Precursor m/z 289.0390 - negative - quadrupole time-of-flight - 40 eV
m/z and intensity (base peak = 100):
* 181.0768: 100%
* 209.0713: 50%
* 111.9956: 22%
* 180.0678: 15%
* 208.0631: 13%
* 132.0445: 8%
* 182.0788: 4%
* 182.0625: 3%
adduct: [M-H]-
formula: C14H11ClN2O3
smiles: c1cc(C(=O)Nc2ccc(C)cc2C(=O)O)c(Cl)cn1
